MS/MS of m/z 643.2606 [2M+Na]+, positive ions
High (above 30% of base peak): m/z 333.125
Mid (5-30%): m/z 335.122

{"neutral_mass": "310.1351", "formula": "C15H22N2O3S", "instrument": "Bruker timsTOF Pro 2", "collision_energy": "20/40/60 eV combined", "ccs": "260.0"}
